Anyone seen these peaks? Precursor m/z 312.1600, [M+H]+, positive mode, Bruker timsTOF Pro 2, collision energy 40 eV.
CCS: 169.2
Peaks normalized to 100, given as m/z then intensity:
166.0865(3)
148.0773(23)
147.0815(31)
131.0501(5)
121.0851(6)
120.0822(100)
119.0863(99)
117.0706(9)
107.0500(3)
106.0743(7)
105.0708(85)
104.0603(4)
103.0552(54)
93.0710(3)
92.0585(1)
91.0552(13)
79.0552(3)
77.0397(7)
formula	C19H21NO3
groups	carboxylic acid, amide, benzene ring
smiles	Cc1ccccc1CCC(=O)NCC(C(=O)O)c1ccccc1
